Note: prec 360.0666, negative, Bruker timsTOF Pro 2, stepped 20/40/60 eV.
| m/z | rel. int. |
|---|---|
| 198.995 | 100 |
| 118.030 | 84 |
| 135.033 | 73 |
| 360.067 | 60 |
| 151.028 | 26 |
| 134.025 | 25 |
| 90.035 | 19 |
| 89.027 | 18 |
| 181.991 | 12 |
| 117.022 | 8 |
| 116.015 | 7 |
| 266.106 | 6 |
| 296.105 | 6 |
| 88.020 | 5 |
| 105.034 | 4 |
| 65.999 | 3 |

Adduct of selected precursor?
[M-H]-
What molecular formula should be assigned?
C16H15N3O5S
Inferred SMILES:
Cc1ccc(S(=O)(=O)N2c3ccccc3CC2C(N)=O)cc1[N+](=O)[O-]
Name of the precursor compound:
(2S)-1-(4-methyl-3-nitrobenzenesulfonyl)-2,3-dihydro-1H-indole-2-carboxamide
